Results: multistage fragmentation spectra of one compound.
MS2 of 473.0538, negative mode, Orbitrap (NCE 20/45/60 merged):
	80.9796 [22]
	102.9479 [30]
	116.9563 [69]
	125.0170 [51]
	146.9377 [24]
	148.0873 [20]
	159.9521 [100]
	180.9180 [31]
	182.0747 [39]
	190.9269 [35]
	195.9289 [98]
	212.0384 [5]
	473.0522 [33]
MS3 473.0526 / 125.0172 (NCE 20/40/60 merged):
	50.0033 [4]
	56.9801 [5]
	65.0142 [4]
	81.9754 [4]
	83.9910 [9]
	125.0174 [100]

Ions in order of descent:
C18H22ClN4O3S3-, minus C13H17ClN2O3S2 gives C5H5N2S-
adduct: [M-H]-
formula: C18H23ClN4O3S3
class: Organoheterocyclic compounds > Piperidines > Piperidinecarboxylic acids and derivatives
smiles: CCN1CCc2nc(NC(=O)C3CCN(S(=O)(=O)c4ccc(Cl)s4)CC3)sc2C1
